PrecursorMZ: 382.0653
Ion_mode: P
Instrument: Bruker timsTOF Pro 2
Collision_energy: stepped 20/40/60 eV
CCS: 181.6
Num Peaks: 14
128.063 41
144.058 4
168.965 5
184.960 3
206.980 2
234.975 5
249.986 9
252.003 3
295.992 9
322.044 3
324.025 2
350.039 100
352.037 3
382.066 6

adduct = [M+H]+
formula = C17H20BrNO4
fragments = 350.039 C16H17BrNO3+; 249.986 C11H9BrNO+; 128.063 C10H8+
smiles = COC(C(=O)N1CC(C(=O)O)C(c2ccc(Br)cc2)C1)C1CC1
